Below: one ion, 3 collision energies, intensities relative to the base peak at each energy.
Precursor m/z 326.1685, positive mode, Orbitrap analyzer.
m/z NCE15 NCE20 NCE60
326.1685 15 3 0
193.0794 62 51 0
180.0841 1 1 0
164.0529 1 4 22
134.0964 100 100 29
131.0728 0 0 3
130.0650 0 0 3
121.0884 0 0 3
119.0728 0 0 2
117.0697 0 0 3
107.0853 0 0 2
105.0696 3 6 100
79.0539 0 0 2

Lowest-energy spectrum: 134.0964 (C9H12N+) on top. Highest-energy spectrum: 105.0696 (C8H9+) on top.
- Give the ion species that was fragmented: [M+H]+
- Write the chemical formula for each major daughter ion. 193.0794 C10H13N2S+; 164.0529 C9H10NS+; 134.0964 C9H12N+; 105.0696 C8H9+
- What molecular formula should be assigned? C19H23N3S
- Inferred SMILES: Cc1cccc(N2CN(CCc3ccccc3)CNC2=S)c1C
